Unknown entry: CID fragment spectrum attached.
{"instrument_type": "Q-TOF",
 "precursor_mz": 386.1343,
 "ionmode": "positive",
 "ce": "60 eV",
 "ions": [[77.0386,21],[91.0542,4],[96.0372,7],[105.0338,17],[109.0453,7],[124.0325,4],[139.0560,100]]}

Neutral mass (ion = [M+H]+): 386.1343 - 1.0073 = 385.1270 Da.
There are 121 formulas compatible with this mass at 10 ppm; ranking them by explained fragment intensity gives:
C15H23F4N3S2 +0.2 ppm, 100%
C18H14F3N7 +1.9 ppm, 100%
C20H20FN3O2S +2.6 ppm, 100%
On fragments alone C20H20FN3O2S and C18H14F3N7 are a draw. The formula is C20H20FN3O2S (+2.6 ppm, RDBE 12).
Explaining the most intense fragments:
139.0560 C8H8FO+, loss of C12H13N3OS
109.0453 C7H6F+, loss of C13H15N3O2S; fluorobenzyl
105.0338 C7H5O+, loss of C13H16FN3OS
96.0372 C6H5F+, loss of C14H16N3O2S
77.0386 C6H5+, loss of C14H16FN3O2S; phenyl
Cleaved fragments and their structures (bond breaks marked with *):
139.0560 *Cc1ccc(OC)c(F)c1
109.0453 *Cc1ccc(*)c(F)c1
105.0338 *c1ccccc1OC
96.0372 *c1ccc(*)c(F)c1
Pretty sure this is 3-{[(3-fluoro-4-methoxyphenyl)methyl]sulfanyl}-5-(2-methoxyphenyl)-4-(prop-2-en-1-yl)-4H-1,2,4-triazole, C20H20FN3O2S, SMILES C=CCn1c(SCc2ccc(OC)c(F)c2)nnc1-c1ccccc1OC.
